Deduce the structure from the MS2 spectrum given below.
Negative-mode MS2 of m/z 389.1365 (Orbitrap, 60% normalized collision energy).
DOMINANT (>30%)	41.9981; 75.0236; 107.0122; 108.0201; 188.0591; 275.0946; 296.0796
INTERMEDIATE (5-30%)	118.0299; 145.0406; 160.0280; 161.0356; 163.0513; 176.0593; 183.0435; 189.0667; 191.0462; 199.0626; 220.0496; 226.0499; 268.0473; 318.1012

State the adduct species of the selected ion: [M-H]-. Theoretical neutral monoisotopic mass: 390.1440. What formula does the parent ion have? C20H17N6O3-. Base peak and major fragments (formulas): 188.0591 C10H8N2O2-, 75.0236 C6H3-, 41.9981 CNO-. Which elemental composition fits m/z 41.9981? CNO-. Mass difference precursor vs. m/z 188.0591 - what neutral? C10H9N4O. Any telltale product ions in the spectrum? 41.9981 = cyanate. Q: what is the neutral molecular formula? C20H18N6O3. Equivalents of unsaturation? 15. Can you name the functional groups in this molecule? amide; benzene ring; pyridine; pyrazole; pyrimidine. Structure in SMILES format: CCn1c(=O)[nH]c2cc(C(=O)Nc3cnn(Cc4cccnc4)c3)ccc2c1=O.
